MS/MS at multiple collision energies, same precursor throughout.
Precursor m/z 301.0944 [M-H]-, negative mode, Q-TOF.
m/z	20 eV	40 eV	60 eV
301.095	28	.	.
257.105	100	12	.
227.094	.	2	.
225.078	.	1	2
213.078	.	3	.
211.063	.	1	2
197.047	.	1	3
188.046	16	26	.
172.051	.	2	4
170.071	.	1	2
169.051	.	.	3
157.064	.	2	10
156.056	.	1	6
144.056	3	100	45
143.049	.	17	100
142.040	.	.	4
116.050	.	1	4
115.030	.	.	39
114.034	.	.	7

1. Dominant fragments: 257.105 C13H13N4O2-, 144.056 C8H6N3-
2. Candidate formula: C14H14N4O4
3. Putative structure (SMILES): O=C(O)C1COCCN1C(=O)c1cccc(-c2ncn[nH]2)c1
4. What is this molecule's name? 4-[3-(1H-1,2,4-triazol-5-yl)benzoyl]morpholine-3-carboxylic acid
